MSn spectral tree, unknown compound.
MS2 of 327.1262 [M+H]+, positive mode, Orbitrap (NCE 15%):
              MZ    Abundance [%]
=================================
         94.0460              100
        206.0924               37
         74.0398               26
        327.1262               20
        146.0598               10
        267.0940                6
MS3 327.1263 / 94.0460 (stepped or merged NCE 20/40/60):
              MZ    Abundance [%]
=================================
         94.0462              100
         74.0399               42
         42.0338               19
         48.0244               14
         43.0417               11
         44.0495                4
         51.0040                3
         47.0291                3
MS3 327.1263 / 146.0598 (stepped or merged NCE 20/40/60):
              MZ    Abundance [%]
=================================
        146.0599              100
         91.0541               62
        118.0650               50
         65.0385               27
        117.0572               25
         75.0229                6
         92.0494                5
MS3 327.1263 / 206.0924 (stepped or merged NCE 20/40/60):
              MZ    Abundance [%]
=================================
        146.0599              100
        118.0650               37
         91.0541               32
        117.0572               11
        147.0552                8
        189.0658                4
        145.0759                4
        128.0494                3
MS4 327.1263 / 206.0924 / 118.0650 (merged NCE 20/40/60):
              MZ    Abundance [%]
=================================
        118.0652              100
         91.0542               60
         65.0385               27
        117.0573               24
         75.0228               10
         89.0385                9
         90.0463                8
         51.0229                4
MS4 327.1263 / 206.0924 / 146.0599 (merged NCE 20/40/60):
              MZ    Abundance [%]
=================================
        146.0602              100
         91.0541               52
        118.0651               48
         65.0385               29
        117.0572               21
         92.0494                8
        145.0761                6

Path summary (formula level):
C14H17F2N4O3+, minus C11H11N3O3 gives C3H6F2N+
C14H17F2N4O3+, minus C5H9F2N3O2 gives C9H8NO+
C14H17F2N4O3+, minus C4H5F2NO gives C10H12N3O2+, minus C2H4N2O2 gives C8H8N+
C14H17F2N4O3+, minus C4H5F2NO gives C10H12N3O2+, minus CH4N2O gives C9H8NO+
FORMULA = C14H16F2N4O3
SMILES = C(N)(CC(F)F)C(=O)Nc1ccc(C2CC(=O)NC(=O)N2)cc1
